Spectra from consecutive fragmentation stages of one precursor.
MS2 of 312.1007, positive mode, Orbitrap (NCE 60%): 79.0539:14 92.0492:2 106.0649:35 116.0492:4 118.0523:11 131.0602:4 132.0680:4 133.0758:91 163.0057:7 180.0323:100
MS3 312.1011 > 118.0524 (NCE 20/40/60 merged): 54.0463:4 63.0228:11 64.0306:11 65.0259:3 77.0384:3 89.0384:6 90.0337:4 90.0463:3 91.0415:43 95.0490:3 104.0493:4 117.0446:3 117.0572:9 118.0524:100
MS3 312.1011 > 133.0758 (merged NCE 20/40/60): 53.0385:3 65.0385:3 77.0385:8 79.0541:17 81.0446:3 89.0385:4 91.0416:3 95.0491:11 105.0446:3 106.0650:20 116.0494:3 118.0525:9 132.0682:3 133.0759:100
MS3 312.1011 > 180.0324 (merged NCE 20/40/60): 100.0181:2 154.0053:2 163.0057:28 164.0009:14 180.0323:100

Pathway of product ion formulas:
C16H15ClN5+ -(C9H9ClN3)-> C7H6N2+
C16H15ClN5+ -(C8H6ClN3)-> C8H9N2+
C16H15ClN5+ -(C8H8N2)-> C8H7ClN3+
Q: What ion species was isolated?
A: [M+H]+
Q: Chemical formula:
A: C16H14ClN5
Q: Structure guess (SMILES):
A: Clc1ccc2ncnc(N3C4CCC3c3cn[nH]c3C4)c2c1
